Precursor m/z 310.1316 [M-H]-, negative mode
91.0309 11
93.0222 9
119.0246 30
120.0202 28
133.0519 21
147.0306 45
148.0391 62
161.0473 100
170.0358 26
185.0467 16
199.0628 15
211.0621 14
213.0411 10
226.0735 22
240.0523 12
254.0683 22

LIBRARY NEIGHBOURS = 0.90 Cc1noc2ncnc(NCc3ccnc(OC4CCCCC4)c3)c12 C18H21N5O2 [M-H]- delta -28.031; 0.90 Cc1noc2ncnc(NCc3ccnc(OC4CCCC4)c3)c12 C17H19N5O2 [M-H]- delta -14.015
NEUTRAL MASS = 311.1382
FORMULA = C16H17N5O2
FRAGMENTS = 254.0683 C12H8N5O2-; 226.0735 C11H8N5O-; 211.0621 C11H7N4O-; 161.0473 C7H5N4O-; 147.0306 C6H3N4O-; 133.0519 C6H5N4-; 120.0202 C5H2N3O-; 119.0246 C6H3N2O-
GROUPS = pyridine, pyrimidine
SMILES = Cc1noc2ncnc(NCc3ccnc(OCC4CC4)c3)c12
INSTRUMENT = Bruker timsTOF Pro 2
COLLISION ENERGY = 60 eV
